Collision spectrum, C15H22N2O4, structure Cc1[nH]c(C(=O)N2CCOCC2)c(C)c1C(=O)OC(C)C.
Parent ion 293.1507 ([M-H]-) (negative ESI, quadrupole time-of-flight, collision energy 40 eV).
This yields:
FAINT:
122.0613 251.1050 293.1495
MODERATE:
92.0512 93.0591 137.0492 163.0873 177.1031 179.0956 206.1051 207.1135 224.0926
INTENSE:
94.0670 138.0560 180.1029
CCS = 175.3
